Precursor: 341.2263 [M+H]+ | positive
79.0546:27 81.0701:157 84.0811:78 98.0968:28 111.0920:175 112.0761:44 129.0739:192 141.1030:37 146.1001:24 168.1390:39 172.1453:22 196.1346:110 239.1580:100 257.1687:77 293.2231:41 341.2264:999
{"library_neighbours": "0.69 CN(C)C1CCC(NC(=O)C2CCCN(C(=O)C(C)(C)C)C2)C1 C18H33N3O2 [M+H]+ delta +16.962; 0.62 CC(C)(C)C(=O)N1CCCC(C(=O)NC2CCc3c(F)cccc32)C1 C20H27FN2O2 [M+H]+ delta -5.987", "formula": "C18H32N2O2S", "precursor_ion": "C18H33N2O2S+", "diagnostic_ions": "84.0811 = tetrahydropyridinium (piperidine type)", "groups": "amide, thioether, piperidine", "smiles": "CSC1CCCC(NC(=O)C2CCCN(C(=O)C(C)(C)C)C2)C1", "instrument": "Bruker timsTOF Pro 2", "collision_energy": "stepped 20/40/60 eV", "ccs": "184.1"}
